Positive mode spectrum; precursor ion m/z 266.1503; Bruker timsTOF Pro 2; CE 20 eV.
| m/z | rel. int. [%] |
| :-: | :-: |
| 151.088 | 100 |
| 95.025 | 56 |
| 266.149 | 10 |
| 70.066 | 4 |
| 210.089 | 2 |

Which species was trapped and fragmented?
[M+H]+
Calc. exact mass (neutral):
265.1426
Identify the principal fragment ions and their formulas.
151.088 C8H11N2O+, 95.025 C4H3N2O+, 70.066 C4H8N+
Signature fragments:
70.066 = pyrrolinium (proline/pyrrolidine immonium)
Which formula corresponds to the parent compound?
C13H19N3O3
Substructures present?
carboxylic acid; amide; pyrrolidine; pyrazole
Translate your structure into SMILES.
CC(C)(C)n1cc(C(=O)N2CCCC2C(=O)O)cn1
Annotated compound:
(2R)-1-(1-tert-butyl-1H-pyrazole-4-carbonyl)pyrrolidine-2-carboxylic acid
